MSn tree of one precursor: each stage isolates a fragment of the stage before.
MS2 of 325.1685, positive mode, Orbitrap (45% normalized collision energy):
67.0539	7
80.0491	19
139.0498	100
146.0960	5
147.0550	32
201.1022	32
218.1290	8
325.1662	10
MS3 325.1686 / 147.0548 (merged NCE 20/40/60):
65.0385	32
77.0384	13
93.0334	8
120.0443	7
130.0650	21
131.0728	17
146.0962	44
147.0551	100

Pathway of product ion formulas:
C15H25N4O2S+, minus C7H18N2OS gives C8H7N2O+
- Adduct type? [M+H]+
- Formula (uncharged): C15H24N4O2S
- Best-matching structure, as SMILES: COc1nn(C)cc1C(=O)N1CCCN(C2CCSC2)CC1
- Any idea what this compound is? 1-(3-methoxy-1-methyl-1H-pyrazole-4-carbonyl)-4-(thiolan-3-yl)-1,4-diazepane
